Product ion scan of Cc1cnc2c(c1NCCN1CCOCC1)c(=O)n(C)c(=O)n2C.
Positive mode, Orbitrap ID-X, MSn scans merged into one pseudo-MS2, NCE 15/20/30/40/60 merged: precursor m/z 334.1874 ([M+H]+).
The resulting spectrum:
{114.0910, 100}
{334.1874, 66}
{70.0648, 23}
{42.0338, 11}
{84.0805, 9}
{229.1083, 3}
{86.0961, 3}
